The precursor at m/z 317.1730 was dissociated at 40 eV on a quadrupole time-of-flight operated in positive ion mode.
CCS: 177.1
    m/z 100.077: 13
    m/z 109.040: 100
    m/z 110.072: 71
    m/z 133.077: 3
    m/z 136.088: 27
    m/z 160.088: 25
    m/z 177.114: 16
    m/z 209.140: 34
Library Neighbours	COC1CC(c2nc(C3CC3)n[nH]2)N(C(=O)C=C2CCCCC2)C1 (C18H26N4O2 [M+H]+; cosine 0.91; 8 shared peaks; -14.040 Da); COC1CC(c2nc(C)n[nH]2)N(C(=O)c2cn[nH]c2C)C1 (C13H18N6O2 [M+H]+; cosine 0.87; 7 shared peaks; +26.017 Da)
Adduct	[M+H]+
Candidate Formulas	C15H20N6O2 (+3.0 ppm), C11H25FN2O7 (+3.6 ppm), C12H21F5N4 (-9.2 ppm), C15H22F6 (+10.0 ppm); 34 CHNOPSFCl formulas within 10 ppm
Formula	C15H20N6O2
Fragments	209.140 C10H17N4O+; 160.088 C9H10N3+; 136.088 C7H10N3+; 110.072 C5H8N3+; 109.040 C5H5N2O+
Smiles	COC1CC(c2nc(C3CC3)n[nH]2)N(C(=O)c2cn[nH]c2C)C1
